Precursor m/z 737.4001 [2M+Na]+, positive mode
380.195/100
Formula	C20H27N3O3
Fragments	380.195 C20H27N3NaO3+
Rdbe	9
Instrument	Bruker timsTOF Pro 2
Collision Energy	40 eV
Ccs	267.0
